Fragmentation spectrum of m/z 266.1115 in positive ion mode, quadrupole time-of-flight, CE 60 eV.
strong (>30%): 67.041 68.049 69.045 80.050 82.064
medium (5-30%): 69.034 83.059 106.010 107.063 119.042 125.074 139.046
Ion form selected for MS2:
[M+H]+
Monoisotopic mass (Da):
265.1038
Which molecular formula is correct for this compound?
C10H14F3N3O2
Main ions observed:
106.010 C3H2F2NO+; 82.064 C5H8N+; 69.045 C3H5N2+; 68.049 C4H6N+; 67.041 C4H5N+
Connectivity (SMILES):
Cc1noc(C)c1CN(C)C(=O)NCC(F)(F)F
